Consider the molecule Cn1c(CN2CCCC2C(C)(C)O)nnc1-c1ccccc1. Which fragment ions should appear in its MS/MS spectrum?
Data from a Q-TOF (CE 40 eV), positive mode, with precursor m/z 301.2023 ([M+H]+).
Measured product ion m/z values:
142.1232:100[C8H16NO+] 112.1128:48[C7H14N+] 124.1129:14[C8H14N+] 160.0877:12[C9H10N3+] 84.0820:9[C5H10N+] 172.0878:4[C10H10N3+] 95.0866:2[C7H11+]
